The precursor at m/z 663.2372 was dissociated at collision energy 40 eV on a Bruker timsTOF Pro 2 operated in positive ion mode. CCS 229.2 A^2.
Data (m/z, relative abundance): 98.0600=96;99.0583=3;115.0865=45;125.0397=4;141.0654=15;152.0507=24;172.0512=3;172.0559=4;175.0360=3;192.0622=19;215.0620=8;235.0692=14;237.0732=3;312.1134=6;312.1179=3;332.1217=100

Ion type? [2M+H]+. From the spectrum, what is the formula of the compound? C14H16F3N3O3. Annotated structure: CN1CC(NC(=O)NCc2cc(F)ccc2OC(F)F)CC1=O.
